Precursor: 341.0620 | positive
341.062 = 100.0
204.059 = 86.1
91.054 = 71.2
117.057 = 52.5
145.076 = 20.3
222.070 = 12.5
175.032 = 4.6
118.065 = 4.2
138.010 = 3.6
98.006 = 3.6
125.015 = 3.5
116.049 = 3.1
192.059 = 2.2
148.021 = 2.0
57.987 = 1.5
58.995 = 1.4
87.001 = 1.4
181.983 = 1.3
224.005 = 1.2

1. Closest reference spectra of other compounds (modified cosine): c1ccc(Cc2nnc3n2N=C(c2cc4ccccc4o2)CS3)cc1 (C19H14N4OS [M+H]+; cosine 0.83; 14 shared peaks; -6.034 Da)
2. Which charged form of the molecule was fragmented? [M+H]+
3. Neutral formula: C17H13ClN4S
4. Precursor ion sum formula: C17H14ClN4S+
5. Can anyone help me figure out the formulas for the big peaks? 175.032 C9H7N2S+, 117.057 C8H7N+, 91.054 C7H7+
6. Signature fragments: 125.015 = chlorobenzyl, 91.054 = benzyl/tropylium
7. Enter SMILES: Clc1ccc(C2=CSc3nnc(Cc4ccccc4)n3N2)cc1
8. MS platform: Orbitrap ID-X
9. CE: stepped or merged NCE 20/30/60
